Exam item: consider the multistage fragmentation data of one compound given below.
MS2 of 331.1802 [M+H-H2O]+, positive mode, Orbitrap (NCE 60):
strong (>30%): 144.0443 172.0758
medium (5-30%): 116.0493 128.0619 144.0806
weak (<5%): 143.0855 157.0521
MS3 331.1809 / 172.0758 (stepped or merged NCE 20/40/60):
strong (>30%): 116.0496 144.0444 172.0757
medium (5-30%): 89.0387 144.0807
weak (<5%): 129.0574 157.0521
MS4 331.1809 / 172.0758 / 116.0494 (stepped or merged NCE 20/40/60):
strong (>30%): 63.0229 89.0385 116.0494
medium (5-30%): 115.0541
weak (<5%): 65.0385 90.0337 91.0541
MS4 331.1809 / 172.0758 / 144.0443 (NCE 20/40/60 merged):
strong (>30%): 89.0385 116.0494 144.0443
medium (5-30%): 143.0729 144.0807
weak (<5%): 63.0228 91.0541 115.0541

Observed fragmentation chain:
C22H23N2O+, minus C11H13N gives C11H10NO+, minus C3H4O gives C8H6N+
C22H23N2O+, minus C11H13N gives C11H10NO+, minus C2H4 gives C9H6NO+
- Molecular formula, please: C22H24N2O2
- Suggested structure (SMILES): CCn1cc(C(=O)NCC2(C(O)c3ccccc3)CC2)c2ccccc21
